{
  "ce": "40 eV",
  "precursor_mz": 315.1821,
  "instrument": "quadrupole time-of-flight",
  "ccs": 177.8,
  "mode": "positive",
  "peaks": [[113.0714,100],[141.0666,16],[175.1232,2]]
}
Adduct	[M+H]+
Candidate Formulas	C9H24ClFN8O (+0.8 ppm), C17H22N4O2 (+1.7 ppm), C11H24F2N4O4 (-5.5 ppm), C10H27N4O5P (+9.3 ppm); 28 CHNOPSFCl formulas within 10 ppm
Formula	C17H22N4O2
Rdbe	9
Smiles	N(C(=O)CN1CCCNC1=O)c1ccc2c(ccn2CCC)c1
Name	2-(2-oxo-1,3-diazinan-1-yl)-N-(1-propyl-1H-indol-5-yl)acetamide
